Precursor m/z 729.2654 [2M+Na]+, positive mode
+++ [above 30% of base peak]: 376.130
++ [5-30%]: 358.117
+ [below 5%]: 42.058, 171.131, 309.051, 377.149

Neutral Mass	353.1376
Formula	C19H19N3O4
Fragments	358.117 C19H17N3NaO3+
Instrument	Bruker timsTOF Pro 2
Collision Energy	40 eV
Ccs	286.1
